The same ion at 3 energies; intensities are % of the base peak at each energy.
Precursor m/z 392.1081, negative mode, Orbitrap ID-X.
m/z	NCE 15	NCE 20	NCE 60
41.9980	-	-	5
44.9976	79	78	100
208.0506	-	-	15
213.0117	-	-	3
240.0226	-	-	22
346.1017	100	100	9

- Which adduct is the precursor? [M+HCOO]-
- Annotate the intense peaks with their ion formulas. 346.1017 C20H16N3OS-; 240.0226 C12H6N3OS-
- Write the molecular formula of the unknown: C20H17N3OS
- SMILES: c1(C(=O)Nc2cccc(-c3cn4ccsc4n3)c2)ccc(C)c(C)c1
